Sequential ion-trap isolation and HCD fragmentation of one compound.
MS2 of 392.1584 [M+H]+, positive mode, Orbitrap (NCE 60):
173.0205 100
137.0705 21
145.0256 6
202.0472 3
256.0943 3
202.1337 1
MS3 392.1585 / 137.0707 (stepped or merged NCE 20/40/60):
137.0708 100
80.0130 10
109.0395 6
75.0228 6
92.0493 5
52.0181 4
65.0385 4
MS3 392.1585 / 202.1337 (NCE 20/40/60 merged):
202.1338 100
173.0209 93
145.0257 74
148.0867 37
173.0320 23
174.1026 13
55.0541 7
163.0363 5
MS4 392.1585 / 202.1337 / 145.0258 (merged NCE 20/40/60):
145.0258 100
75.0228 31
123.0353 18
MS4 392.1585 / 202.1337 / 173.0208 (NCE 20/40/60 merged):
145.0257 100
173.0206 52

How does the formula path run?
C20H21F3N3O2+, minus C13H12F3NO gives C7H9N2O+
C20H21F3N3O2+, minus C8H5F3O2 gives C12H16N3+
Formula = C20H20F3N3O2
Smiles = O=C(c1cccc(C(F)(F)F)c1)N1CCC(n2nc(C3CC3)ccc2=O)CC1
